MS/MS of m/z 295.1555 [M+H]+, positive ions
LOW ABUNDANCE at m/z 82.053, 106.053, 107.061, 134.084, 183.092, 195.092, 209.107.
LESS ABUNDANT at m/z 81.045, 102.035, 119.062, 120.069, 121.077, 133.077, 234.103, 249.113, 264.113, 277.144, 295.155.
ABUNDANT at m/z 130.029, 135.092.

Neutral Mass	294.1481
Candidate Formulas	C17H18N4O (+0.6 ppm), C9H19F5N4O (+1.1 ppm), C10H15FN10 (+5.8 ppm); 21 CHNOPSFCl formulas within 10 ppm
Formula	C17H18N4O
Fragments	135.092 C8H11N2+, 130.029 C8H4NO+, 102.035 C7H4N+
Rdbe	11
Smiles	CN(CC1CCn2ccnc2C1)C(=O)c1ccc(C#N)cc1
Instrument	Bruker timsTOF Pro 2
Collision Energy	40 eV
Ccs	174.7
